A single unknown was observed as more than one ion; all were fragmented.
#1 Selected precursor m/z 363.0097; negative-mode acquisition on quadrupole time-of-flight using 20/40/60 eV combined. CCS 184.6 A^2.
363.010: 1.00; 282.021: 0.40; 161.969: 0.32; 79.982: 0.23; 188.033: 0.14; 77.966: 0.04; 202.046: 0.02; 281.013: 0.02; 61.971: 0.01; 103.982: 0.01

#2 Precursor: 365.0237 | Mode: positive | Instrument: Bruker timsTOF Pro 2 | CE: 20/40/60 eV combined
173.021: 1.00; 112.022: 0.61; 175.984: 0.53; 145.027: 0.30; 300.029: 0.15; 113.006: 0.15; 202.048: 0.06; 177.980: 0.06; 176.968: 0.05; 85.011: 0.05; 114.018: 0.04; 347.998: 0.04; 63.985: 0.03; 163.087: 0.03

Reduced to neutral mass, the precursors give 364.0170 from 363.0097 as [M-H]-, 364.0164 from 365.0237 as [M+H]+.
{"formula": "C13H11F3N2O3S2", "fragments": "from the [M+H]+ precursor, 347.998 C13H9F3NO3S2+; 202.048 C9H7F3NO+; 85.011 C4H5S+", "smiles": "NS(=O)(=O)c1ccc(CNC(=O)c2cccc(C(F)(F)F)c2)s1", "name": "N-[(5-sulfamoylthiophen-2-yl)methyl]-3-(trifluoromethyl)benzamide"}
